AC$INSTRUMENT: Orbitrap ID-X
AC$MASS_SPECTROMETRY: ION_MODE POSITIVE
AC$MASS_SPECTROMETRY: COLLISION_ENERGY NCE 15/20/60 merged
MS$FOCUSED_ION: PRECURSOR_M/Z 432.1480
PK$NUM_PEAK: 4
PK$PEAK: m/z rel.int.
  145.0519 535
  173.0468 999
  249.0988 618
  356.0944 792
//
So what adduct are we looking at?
[M+H]+
Neutral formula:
C22H25NO6S
Label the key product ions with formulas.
356.0944 C19H18NO4S+; 249.0988 C13H15NO4+; 145.0519 C9H7NO+
Give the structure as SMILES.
COCCOC(=O)c1c(C)oc2ccc(NS(=O)(=O)c3c(C)cc(C)cc3C)cc12
